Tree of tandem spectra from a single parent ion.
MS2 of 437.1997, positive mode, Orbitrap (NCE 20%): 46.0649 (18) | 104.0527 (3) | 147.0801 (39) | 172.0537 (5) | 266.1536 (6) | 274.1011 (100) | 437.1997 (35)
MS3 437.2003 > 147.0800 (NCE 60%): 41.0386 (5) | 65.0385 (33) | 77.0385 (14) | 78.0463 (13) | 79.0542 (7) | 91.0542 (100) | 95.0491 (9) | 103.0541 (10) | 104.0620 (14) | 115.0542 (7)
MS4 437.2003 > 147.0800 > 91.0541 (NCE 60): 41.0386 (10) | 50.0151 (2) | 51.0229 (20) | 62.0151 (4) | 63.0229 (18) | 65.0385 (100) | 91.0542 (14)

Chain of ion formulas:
C24H29N4O2S+ -(C14H18N4OS)-> C10H11O+ -(C3H4O)-> C7H7+
- What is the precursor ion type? [M+H]+
- What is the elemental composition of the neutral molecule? C24H28N4O2S
- Give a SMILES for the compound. CC(C)c1ccc(C(=O)NC(Cc2ccccc2)c2nnc(N3CCSCC3)o2)cc1
